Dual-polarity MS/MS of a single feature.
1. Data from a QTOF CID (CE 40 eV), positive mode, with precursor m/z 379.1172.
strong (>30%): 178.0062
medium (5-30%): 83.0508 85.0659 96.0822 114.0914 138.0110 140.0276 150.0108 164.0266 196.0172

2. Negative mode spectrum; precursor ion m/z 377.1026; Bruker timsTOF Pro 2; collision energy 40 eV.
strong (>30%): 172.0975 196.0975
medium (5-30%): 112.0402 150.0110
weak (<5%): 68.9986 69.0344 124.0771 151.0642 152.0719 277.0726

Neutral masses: 378.1099 from 379.1172 as [M+H]+, 378.1099 from 377.1026 as [M-H]-.
Q: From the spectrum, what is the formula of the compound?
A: C17H19ClN4O4
Q: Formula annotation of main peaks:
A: from the [M+H]+ precursor, 114.0914 C6H12NO+, 96.0822 C6H10N+, 85.0659 C5H9O+, 83.0508 C5H7O+
Q: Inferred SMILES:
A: O=C(O)CCN(CC1CCCO1)C(=O)c1cn(-c2ccccc2Cl)nn1
Q: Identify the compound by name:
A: 3-{1-[1-(2-chlorophenyl)-1H-1,2,3-triazol-4-yl]-N-[(oxolan-2-yl)methyl]formamido}propanoic acid
